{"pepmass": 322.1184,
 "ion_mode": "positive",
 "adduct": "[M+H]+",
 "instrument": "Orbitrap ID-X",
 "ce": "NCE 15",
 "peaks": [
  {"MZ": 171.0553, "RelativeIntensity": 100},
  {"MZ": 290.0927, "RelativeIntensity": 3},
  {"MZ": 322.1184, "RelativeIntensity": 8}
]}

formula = C18H15N3O3
fragments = 171.0553 C10H7N2O+
groups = ester; amide; methoxy; benzene ring; pyrazole
smiles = COC(=O)c1ccccc1NC(=O)c1ccc(-n2cccn2)cc1
